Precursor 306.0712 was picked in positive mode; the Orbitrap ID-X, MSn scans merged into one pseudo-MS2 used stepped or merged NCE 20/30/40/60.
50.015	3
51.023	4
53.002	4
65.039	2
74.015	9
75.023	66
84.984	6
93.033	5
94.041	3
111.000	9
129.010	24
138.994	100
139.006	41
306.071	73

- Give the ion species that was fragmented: [M+H]+
- Possible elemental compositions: C22H8FN (-0.5 ppm), C16H16ClNOS (-0.6 ppm), C9H7F4N7O (-2.9 ppm); 25 CHNOPSFCl formulas within 5 ppm
- Elemental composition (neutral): C16H16ClNOS
- Fragment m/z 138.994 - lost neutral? C9H13NS
- Structural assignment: O=C(c1ccccc1Cl)N1CCC(c2ccsc2)CC1
